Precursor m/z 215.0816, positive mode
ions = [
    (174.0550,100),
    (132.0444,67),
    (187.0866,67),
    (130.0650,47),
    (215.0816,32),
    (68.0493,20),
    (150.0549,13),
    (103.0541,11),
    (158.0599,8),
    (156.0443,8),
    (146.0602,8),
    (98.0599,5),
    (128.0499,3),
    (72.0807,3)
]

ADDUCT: [M+H-H2O]+
CANDIDATE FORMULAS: C12H12N2O3 (+0.4 ppm), C10H14F2N2S (+1.3 ppm), C7H13ClN6O (+4.1 ppm), C9H13FN2O4 (-4.5 ppm), C6H13N6O2P (+4.9 ppm); 8 CHNOPSFCl formulas within 5 ppm
FORMULA: C12H12N2O3
FRAGMENTS: 187.0866 C11H11N2O+, 158.0599 C10H8NO+, 156.0443 C10H6NO+
SMILES: Cn1c(CCC(=O)O)nc2ccccc2c1=O
INSTRUMENT: Orbitrap ID-X
COLLISION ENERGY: NCE 45%
